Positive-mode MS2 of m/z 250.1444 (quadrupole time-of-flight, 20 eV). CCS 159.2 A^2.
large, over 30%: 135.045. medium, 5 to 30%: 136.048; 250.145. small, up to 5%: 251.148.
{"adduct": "[M+H]+", "candidate_formulas": "C11H20FNO4 (-2.1 ppm), C14H19NO3 (+2.5 ppm), C8H20N5O2P (+6.7 ppm); 8 CHNOPSFCl formulas within 10 ppm", "formula": "C14H19NO3", "smiles": "OC1CCC(NCc2cccc3c2OCO3)CC1"}
